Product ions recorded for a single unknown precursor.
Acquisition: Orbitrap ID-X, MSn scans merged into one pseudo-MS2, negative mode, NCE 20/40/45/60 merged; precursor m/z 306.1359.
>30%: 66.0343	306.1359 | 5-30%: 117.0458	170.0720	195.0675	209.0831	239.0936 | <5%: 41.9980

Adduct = [M-H]-
Formula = C17H17N5O
Smiles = O=C(NCCn1cccc1)c1cccc(Nc2ncccn2)c1
